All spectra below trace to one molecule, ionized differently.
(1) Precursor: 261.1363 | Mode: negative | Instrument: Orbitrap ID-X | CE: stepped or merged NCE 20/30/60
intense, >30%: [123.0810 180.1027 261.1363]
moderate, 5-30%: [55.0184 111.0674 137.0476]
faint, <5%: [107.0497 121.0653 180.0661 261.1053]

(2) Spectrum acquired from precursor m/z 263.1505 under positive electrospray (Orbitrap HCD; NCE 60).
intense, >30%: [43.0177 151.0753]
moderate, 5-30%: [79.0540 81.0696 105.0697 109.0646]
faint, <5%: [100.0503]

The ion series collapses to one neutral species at 262.1436 from 261.1363 as [M-H]-; 262.1432 from 263.1505 as [M+H]+.
1. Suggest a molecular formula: C13H18N4O2
2. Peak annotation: from the [M-H]- precursor, 180.1027 C10H14NO2-; 137.0476 C5H5N4O-; 111.0674 C4H7N4-; 55.0184 C3H3O-
3. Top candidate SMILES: c1(C(C)C)cc(C(=O)N(C)Cc2ncn[nH]2)c(C)o1
